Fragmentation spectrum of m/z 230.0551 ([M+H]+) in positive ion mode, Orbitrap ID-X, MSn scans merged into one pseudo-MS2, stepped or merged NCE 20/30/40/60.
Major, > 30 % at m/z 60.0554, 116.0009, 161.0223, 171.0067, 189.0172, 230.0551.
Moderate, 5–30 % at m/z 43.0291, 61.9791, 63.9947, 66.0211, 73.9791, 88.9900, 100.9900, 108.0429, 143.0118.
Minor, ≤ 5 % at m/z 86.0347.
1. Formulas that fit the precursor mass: C6H8ClN7O (-0.3 ppm), C7H11F3NO2P (-0.6 ppm), C11H7N3O3 (-4.0 ppm); 8 CHNOPSFCl formulas within 5 ppm
2. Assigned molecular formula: C6H8ClN7O
3. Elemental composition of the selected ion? C6H9ClN7O+
4. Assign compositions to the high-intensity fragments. 171.0067 C5H4ClN4O+, 143.0118 C4H4ClN4+, 108.0429 C4H4N4+, 60.0554 CH6N3+, 43.0291 CH3N2+
5. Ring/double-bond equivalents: 6
6. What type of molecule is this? Pyrazines
7. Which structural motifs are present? guanidine, aryl chloride
8. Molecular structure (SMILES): NC(N)=NC(=O)c1nc(Cl)c(N)nc1N
9. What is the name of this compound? Amiloride
